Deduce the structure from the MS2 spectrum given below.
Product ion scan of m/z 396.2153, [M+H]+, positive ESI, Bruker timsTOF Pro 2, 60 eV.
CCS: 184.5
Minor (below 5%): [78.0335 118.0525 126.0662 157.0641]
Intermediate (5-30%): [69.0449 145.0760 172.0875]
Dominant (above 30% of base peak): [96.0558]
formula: C20H25N7O2
smiles: Cn1cnnc1COCC(=O)N1Cc2cnn(-c3ccccn3)c2CC(C)(C)C1
